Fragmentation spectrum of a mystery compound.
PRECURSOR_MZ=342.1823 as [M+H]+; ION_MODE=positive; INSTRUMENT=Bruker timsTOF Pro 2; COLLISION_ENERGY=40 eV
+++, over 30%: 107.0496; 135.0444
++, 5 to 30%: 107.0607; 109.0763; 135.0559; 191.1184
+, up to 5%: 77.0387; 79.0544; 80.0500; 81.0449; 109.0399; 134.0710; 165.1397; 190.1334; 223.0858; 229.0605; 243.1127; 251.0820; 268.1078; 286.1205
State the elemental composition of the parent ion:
C19H24N3O3+
Which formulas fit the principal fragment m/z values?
135.0559 C7H7N2O+; 135.0444 C8H7O2+; 107.0496 C7H7O+
Neutral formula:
C19H23N3O3
Unsaturation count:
10
Predicted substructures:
carboxylic acid; amide; benzene ring; pyrazole
Predicted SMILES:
CC(C)Cn1ncc(C(=O)NCc2ccc(C(=O)O)cc2)c1C1CC1
